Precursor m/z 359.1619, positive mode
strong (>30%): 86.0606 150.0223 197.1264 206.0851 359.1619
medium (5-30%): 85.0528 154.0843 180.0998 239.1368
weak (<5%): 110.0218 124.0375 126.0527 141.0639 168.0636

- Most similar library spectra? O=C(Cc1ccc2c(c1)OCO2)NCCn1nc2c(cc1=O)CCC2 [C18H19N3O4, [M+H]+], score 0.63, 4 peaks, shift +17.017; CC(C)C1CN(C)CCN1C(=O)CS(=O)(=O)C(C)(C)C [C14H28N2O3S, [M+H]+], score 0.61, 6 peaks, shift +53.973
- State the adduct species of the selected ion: [M+H]+
- Molecule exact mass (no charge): 358.1538
- Formula: C14H25F3N2O3S
- Major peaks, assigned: 239.1368 C10H18F3N2O+; 206.0851 C8H16NO3S+; 197.1264 C8H16F3N2+; 180.0998 C8H13F3N+; 154.0843 C6H11F3N+; 150.0223 C4H8NO3S+; 86.0606 C4H8NO+; 85.0528 C4H7NO+
- Total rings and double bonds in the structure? 2
- Please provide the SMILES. CC1(C)CN(CC(F)(F)F)CCN1C(=O)CS(=O)(=O)C(C)(C)C
- MS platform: Bruker timsTOF Pro 2
- CE: stepped 20/40/60 eV
- Collision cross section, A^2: 170.7
